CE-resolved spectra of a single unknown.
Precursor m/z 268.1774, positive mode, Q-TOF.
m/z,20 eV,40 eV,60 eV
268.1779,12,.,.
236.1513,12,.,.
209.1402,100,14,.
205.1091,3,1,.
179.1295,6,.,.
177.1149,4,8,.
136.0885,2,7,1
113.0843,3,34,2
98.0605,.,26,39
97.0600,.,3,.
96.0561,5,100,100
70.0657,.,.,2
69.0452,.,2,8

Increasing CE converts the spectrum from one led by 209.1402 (C10H17N4O+) to one led by 96.0561 (C4H6N3+).
1. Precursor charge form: [M+H]+
2. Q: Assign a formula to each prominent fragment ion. 236.1513 C11H18N5O+; 209.1402 C10H17N4O+; 98.0605 C5H8NO+; 96.0561 C4H6N3+
3. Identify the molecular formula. C12H21N5O2
4. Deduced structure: CNC(=O)C1(COC)CCCN1Cc1cnn(C)n1
